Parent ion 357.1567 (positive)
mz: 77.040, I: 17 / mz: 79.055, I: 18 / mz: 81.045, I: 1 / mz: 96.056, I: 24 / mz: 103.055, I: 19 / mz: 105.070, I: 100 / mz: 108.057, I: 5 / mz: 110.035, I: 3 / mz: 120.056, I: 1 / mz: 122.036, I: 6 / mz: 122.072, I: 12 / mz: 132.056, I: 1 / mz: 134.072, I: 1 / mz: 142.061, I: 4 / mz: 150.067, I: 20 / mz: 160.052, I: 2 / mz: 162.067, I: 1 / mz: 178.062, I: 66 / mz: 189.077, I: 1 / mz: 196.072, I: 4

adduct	[M+H]+
formula	C18H20N4O4
fragments	178.062 C8H8N3O2+; 150.067 C7H8N3O+; 122.072 C6H8N3+; 105.070 C8H9+; 103.055 C8H7+; 96.056 C4H6N3+; 79.055 C6H7+; 77.040 C6H5+
groups	carboxylic acid, amide, lactam, benzene ring, pyrazole
smiles	CC(c1ccccc1)N1CC(C(=O)Nc2ccn(CC(=O)O)n2)CC1=O
instrument	Bruker timsTOF Pro 2
collision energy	60 eV
ccs	182.0
